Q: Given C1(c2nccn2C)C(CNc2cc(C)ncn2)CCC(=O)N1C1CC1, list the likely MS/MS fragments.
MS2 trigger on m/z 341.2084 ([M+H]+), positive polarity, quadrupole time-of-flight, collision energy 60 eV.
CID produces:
          mz       I(rel)
=========================
    163.0872           76
    150.0921           30
    147.0924           46
    135.0926          220
    133.0770          157
    122.0719          999
    121.0770          374
    120.0686           81
    119.0610           41
    118.0532           23
    110.0720           31
    106.0532           23
     95.0613          211
     94.0657           44
     83.0608           47
     80.0498           21
